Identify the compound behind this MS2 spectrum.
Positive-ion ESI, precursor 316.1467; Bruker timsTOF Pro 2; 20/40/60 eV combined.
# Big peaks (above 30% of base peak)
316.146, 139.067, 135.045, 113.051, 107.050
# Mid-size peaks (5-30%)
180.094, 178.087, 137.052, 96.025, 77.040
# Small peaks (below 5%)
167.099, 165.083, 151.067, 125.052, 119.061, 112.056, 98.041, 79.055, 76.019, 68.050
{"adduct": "[M+H]+", "formula": "C17H18FN3O2", "groups": "carboxylic acid, tertiary amine, benzene ring, pyridine, piperazine, aryl fluoride", "smiles": "O=C(O)c1ccc(CN2CCN(c3ncccc3F)CC2)cc1"}
